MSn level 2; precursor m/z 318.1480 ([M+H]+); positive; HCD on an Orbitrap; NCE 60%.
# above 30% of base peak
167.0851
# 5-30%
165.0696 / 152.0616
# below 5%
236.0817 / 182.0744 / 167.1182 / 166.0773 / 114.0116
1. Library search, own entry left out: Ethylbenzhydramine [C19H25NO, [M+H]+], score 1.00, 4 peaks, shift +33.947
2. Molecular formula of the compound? C21H19NO2
3. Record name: 4-{[([1,1'-biphenyl]-4-ylmethyl)amino]methyl}benzoic acid
4. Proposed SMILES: c1cccc(-c2ccc(CNCc3ccc(C(=O)O)cc3)cc2)c1
